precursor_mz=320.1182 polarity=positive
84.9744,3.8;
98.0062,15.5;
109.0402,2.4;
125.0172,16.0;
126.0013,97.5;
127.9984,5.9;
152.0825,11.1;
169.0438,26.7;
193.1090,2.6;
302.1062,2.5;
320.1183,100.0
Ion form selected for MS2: [M+H]+. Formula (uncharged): C14H17N5O2S. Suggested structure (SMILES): COc1ccnc(N2CCN(C(=O)c3csc(C)n3)CC2)n1. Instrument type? Bruker timsTOF Pro 2. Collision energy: stepped 20/40/60 eV. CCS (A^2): 169.0.
